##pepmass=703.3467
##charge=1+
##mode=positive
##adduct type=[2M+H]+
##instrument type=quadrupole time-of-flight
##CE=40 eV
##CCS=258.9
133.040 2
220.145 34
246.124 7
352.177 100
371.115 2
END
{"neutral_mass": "351.1695", "formula": "C19H21N5O2", "precursor_ion": "C38H43N10O4+", "fragments": "352.177 C19H22N5O2+, 246.124 C13H16N3O2+, 220.145 C12H18N3O+", "smiles": "c1(C(=O)N2CC3CCCC3(c3nnc(C4CC4)o3)C2)cc(C#N)[nH]c1C"}
